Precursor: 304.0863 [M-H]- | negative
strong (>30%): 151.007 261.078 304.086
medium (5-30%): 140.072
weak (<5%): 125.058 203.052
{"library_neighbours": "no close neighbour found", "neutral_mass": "305.0931", "candidate_formulas": "C15H16ClN3O2 (+1.5 ppm), C7H14F3N5O5 (-3.7 ppm), C10H17Cl2N7 (+4.4 ppm), C8H18F3N5S2 (-6.5 ppm); 50 CHNOPSFCl formulas within 10 ppm", "formula": "C15H16ClN3O2", "precursor_ion": "C15H15ClN3O2-", "fragments": "261.078 C14H14ClN2O-, 151.007 C7H4ClN2-, 140.072 C7H10NO2-", "groups": "amide, aniline nitrogen, nitrile, benzene ring, pyrrolidine, aryl chloride", "smiles": "N#Cc1ccc(Cl)cc1N1CC2COCCC2(C(N)=O)C1", "instrument": "Bruker timsTOF Pro 2", "collision_energy": "20/40 eV combined", "ccs": "171.4"}
